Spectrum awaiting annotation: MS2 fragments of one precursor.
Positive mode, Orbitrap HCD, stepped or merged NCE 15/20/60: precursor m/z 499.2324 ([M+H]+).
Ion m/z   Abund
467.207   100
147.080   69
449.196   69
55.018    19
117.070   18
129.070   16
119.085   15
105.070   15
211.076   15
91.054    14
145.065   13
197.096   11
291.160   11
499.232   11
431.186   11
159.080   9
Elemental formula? C28H34O8. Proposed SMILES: COC(=O)CC1C2(C)C3=C(C)C(c4ccoc4)CC3OC2C(O)C2C(C)(C(=O)OC)C=CC(=O)C21C. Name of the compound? Deacetylnimbin. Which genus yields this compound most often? Azadirachta.
